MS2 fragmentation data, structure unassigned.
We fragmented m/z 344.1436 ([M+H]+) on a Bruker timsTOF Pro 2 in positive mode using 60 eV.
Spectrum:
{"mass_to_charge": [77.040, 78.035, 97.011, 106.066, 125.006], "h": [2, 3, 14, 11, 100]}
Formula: C18H21N3O2S
Smiles: CCc1cccnc1C(=O)N1CCN(C(=O)c2ccc(C)s2)CC1
